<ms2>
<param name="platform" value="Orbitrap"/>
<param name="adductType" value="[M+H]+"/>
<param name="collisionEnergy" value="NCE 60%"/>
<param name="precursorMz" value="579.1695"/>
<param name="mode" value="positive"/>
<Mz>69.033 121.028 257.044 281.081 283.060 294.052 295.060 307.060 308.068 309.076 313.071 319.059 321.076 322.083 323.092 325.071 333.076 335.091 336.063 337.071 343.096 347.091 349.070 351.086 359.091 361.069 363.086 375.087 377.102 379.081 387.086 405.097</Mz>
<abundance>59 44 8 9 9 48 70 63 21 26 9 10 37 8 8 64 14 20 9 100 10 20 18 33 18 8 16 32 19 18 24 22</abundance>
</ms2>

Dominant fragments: 337.071 C19H13O6+, 325.071 C18H13O6+, 307.060 C18H11O5+, 295.060 C17H11O5+, 69.033 C4H5O+
For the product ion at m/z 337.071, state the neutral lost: C8H18O8
Which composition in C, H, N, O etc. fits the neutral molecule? C27H30O14
Which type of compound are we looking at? Phenylpropanoids and polyketides > Flavonoids
Origin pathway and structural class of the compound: Shikimates and Phenylpropanoids / Flavonoids
What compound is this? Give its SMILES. C1(O)C(c2c(O)c(C3OC(C)C(O)C(O)C3O)c(O)c3c(=O)cc(-c4ccc(O)cc4)oc23)OC(CO)C(O)C1O
Common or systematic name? Isoviolanthin
Typical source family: Marattiaceae
